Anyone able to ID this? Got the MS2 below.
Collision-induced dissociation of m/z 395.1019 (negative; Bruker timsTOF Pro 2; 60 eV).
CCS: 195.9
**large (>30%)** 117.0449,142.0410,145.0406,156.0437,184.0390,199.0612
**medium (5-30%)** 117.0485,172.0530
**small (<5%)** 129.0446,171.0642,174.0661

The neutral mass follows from [M-H]- as 395.1019 + 1.0073 = 396.1092 Da.
Formula: C19H17ClN6O2, -2.5 ppm, RDBE 14 (one of 193 candidates at 10 ppm).
Given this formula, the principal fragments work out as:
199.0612 C10H7N4O-, loss of C9H9ClN2O
145.0406 C8H5N2O-, loss of C11H11ClN4O
129.0446 C8H5N2-, loss of C11H11ClN4O2
117.0449 C7H5N2-, loss of C12H11ClN4O2
It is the C19H17ClN6O2 compound drawn as CNC(=O)c1ccc(NCc2nnc3n(C)c(=O)c4ccccc4n23)cc1Cl.
